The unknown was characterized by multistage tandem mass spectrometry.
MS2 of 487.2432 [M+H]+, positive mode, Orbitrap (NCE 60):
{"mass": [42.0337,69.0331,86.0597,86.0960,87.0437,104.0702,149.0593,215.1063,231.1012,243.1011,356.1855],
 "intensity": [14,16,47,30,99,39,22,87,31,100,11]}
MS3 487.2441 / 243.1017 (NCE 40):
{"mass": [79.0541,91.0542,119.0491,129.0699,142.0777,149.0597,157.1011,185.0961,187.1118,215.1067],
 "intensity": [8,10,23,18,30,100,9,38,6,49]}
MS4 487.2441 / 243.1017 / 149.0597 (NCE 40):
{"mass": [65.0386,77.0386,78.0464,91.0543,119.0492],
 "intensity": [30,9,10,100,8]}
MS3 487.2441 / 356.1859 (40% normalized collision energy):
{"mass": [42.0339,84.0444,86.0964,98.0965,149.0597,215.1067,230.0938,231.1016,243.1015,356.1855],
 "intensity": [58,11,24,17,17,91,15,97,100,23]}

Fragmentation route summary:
C26H35N2O7+, minus C11H20N2O4 gives C15H15O3+
C26H35N2O7+, minus C5H9NO3 gives C21H26NO4+
Which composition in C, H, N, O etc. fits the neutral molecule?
C26H34N2O7
Give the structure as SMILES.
Cc1c(OCC(=O)NC(CC(C)C)C(=O)NCCCC(=O)O)ccc2c3c(c(=O)oc12)CCCC3
Identify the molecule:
EiM07-17383
